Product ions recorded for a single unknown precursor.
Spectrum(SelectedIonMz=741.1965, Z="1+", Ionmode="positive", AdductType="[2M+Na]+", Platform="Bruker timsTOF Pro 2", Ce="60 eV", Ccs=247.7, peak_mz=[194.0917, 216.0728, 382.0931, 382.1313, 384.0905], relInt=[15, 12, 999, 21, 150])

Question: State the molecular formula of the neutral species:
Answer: C18H18ClN3O3
Question: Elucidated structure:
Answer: NC(=O)c1ncoc1C1C2CC1N(C(=O)CCc1ccc(Cl)cc1)C2
